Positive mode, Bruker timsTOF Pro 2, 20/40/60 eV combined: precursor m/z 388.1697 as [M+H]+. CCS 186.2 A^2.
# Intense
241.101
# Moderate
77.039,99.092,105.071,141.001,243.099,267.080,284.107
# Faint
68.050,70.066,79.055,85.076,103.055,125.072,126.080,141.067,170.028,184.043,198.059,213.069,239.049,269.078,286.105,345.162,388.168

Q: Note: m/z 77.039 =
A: C6H5+
Q: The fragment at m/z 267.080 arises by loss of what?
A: C8H11N
Q: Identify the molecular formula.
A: C20H25N3O3S
Q: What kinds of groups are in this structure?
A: sulfonamide, urea, benzene ring
Q: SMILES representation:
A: CC(NC(=O)N1CCCN(S(=O)(=O)c2ccccc2)CC1)c1ccccc1
